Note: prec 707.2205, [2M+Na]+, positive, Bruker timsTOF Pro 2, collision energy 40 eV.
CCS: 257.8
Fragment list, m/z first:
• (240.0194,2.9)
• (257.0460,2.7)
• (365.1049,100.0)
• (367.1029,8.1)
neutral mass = 342.1150
formula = C17H18N4O2S
